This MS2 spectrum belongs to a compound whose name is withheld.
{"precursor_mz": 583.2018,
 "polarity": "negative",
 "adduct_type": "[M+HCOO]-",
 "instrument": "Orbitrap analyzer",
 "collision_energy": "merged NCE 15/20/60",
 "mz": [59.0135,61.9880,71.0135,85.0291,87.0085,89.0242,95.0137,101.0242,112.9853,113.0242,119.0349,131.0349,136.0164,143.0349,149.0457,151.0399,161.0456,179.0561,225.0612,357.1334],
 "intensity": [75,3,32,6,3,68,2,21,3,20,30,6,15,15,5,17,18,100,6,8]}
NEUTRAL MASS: 538.2050
PRECURSOR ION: C27H35O14-
FRAGMENTS: 179.0561 C6H11O6-, 161.0456 C6H9O5-, 119.0349 C4H7O4-, 113.0242 C5H5O3-, 101.0242 C4H5O3-, 89.0242 C3H5O3-, 71.0135 C3H3O2-, 59.0135 C2H3O2-
FORMULA: C26H34O12
RDBE: 10
GROUPS: phenol; alcohol; methoxy; glycoside; benzene ring
SMILES: COc1cc(C2OCC(C(OC3OC(CO)C(O)C(O)C3O)c3ccc(O)c(OC)c3)C2CO)ccc1O
NAME: Tanegoside (Not validated)
